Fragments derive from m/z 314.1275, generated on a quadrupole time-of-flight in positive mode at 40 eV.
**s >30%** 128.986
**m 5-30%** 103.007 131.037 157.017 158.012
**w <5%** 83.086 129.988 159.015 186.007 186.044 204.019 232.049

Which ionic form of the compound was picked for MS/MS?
[M+H]+
Formula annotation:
C14H20ClN3O3
Title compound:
2-[1-(4-chloro-1-ethyl-1H-pyrazol-5-yl)-N-cyclohexylformamido]acetic acid
Tentative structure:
CCn1ncc(Cl)c1C(=O)N(CC(=O)O)C1CCCCC1
